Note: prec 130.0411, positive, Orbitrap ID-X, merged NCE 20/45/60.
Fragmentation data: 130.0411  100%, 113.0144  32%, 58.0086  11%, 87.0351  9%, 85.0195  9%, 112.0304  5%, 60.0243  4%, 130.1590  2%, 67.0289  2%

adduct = [M+H]+
neutral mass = 129.0338
precursor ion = C4H5FN3O+
fragments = 113.0144 C4H2FN2O+; 87.0351 C3H4FN2+; 85.0195 C3H2FN2+
neutral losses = H3N (ammonia) to 113.0144
formula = C4H4FN3O
rdbe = 4
class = Pyrimidines and pyrimidine derivatives
groups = aniline nitrogen; pyrimidine; aryl fluoride
smiles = Nc1[nH]c(=O)ncc1F
name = 5-Fluorocytosine
